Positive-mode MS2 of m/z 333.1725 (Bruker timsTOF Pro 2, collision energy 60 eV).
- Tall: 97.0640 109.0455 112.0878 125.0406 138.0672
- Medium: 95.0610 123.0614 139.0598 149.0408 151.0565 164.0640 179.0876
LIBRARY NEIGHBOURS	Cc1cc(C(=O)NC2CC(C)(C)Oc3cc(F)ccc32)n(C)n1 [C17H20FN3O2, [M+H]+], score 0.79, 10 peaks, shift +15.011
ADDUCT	[M+H]+
FORMULA	C17H21FN4O2
RDBE	9
GROUPS	urea; benzene ring; pyrazole; aryl fluoride
NAME	3-(1,3-dimethyl-1H-pyrazol-5-yl)-1-(7-fluoro-2,2-dimethyl-3,4-dihydro-2H-1-benzopyran-4-yl)urea
SMILES	N(C(=O)Nc1cc(C)nn1C)C1CC(C)(C)Oc2cc(F)ccc21
